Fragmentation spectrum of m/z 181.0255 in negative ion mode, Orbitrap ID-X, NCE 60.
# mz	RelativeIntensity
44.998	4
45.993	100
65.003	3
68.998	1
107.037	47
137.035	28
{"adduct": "[M-H]-", "neutral_mass": "182.0328", "formula": "C7H6N2O4", "fragments": "107.037 C6H5NO-, 45.993 NO2-, 44.998 CHO2-", "class": "Benzenoids / Benzene and substituted derivatives", "name": "2-AMINO-5-NITROBENZOIC ACID", "smiles": "Nc1ccc([N+](=O)[O-])cc1C(=O)O"}
